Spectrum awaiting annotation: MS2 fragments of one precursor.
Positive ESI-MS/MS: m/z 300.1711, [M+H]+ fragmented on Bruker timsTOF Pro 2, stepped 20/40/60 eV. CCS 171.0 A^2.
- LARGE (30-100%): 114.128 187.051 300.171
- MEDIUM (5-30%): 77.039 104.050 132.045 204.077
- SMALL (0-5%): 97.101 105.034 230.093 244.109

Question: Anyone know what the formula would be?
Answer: C17H21N3O2
Question: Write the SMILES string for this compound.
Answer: c1ccccc1-n1cc(O)c(C(=O)N2C(C)CCC2CC)n1
